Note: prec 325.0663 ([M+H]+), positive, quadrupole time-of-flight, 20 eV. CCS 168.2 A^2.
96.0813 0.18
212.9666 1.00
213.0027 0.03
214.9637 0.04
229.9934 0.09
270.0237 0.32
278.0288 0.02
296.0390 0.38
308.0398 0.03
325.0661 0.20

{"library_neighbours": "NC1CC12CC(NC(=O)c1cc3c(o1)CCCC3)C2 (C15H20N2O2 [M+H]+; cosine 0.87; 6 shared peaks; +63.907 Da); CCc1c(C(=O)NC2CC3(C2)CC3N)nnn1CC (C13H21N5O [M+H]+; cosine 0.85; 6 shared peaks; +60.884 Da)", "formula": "C13H17BrN4O", "rdbe": "7", "smiles": "NC1CC12CC(NC(=O)c1nn3c(c1Br)CCC3)C2", "name": "N-{1-aminospiro[2.3]hexan-5-yl}-3-bromo-4H,5H,6H-pyrrolo[1,2-b]pyrazole-2-carboxamide"}
